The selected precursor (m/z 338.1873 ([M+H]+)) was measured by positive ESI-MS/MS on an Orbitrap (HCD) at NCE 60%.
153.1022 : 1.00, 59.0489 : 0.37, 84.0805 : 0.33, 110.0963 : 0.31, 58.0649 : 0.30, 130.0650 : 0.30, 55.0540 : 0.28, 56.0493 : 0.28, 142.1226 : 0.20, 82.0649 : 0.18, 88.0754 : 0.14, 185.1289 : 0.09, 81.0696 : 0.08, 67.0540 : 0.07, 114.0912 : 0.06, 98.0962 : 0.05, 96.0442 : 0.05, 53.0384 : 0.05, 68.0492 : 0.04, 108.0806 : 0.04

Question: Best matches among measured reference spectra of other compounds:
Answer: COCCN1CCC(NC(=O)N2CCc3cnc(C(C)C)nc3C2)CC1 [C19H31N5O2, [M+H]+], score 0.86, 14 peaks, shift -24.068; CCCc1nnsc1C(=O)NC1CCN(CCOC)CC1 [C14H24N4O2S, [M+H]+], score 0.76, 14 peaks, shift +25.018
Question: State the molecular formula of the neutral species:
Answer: C17H24FN3O3
Question: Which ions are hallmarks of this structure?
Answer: 84.0805 = tetrahydropyridinium (piperidine type)
Question: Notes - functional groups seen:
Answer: amide, methoxy, tertiary amine, benzene ring, piperidine, aryl fluoride
Question: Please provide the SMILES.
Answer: COCCN1CCC(NC(=O)C(=O)Nc2ccc(C)cc2F)CC1
